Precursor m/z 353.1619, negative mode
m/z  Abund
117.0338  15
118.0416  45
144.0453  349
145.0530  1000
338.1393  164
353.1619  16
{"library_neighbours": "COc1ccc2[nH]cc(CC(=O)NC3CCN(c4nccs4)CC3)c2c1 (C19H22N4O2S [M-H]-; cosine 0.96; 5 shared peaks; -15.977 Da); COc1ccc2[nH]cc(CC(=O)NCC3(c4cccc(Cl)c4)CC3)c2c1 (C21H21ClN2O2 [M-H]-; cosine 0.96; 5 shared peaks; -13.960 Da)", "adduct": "[M-H]-", "candidate_formulas": "C19H22N4O3 (0.0 ppm), C15H26F3N2O2P (+2.2 ppm), C12H28ClN6O2P (-2.3 ppm), C9H23ClF4N8 (+6.1 ppm), C14H28F2N4S2 (-8.9 ppm); 52 CHNOPSFCl formulas within 10 ppm", "formula": "C19H22N4O3", "groups": "amide; methoxy; benzene ring; indole; pyrazole", "name": "2-(5-methoxy-1H-indol-3-yl)-N-{1-[(oxolan-2-yl)methyl]-1H-pyrazol-4-yl}acetamide", "smiles": "COc1ccc2[nH]cc(CC(=O)Nc3cnn(CC4CCCO4)c3)c2c1", "instrument": "Bruker timsTOF Pro 2", "collision_energy": "40 eV", "ccs": "191.9"}
